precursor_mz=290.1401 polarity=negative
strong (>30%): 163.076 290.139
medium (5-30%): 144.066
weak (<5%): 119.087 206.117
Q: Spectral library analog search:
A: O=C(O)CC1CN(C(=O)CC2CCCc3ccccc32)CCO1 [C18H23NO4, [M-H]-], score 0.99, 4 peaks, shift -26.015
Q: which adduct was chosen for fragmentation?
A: [M-H]-
Q: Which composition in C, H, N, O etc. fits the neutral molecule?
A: C16H21NO4
Q: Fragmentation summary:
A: 144.066 C6H10NO3-; 119.087 C9H11-
Q: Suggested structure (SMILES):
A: c1cc(C)cc(CCC(=O)N2CCOC(CC(=O)O)C2)c1
Q: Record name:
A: 2-{4-[3-(3-methylphenyl)propanoyl]morpholin-2-yl}acetic acid
Q: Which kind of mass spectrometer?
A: Bruker timsTOF Pro 2
Q: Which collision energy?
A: stepped 20/40/60 eV
Q: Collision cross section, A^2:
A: 180.9
